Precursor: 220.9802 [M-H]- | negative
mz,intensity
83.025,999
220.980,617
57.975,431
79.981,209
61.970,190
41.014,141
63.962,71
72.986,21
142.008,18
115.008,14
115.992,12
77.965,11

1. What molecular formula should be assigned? C4H6N4O3S2
2. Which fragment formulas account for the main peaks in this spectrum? 79.981 H2NO2S-, 63.962 O2S-, 61.970 NOS-
3. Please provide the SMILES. CC(=O)Nc1nnc(S(N)(=O)=O)s1
4. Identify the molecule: acetazolamide
5. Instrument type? Orbitrap ID-X, MSn scans merged into one pseudo-MS2
6. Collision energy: merged NCE 20/30/40/60
